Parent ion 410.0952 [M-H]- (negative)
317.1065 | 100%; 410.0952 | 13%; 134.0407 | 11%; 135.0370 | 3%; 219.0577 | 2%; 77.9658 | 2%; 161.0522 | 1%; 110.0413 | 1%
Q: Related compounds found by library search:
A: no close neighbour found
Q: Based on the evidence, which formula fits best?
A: C16H18FN5O5S
Q: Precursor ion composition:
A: C16H17FN5O5S-
Q: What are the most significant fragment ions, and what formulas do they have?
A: 317.1065 C15H14FN4O3-
Q: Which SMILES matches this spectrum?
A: c1(-n2nc(C(=O)N3CCN(S(N)(=O)=O)CC3)c(=O)cc2OC)ccc(F)cc1
Q: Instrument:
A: Bruker timsTOF Pro 2
Q: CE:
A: 20/40/60 eV combined
Q: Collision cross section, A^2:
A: 200.3
